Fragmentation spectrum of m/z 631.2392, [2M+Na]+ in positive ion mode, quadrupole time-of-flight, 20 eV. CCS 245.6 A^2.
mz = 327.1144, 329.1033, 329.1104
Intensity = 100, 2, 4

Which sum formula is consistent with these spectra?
C16H20N2O2S
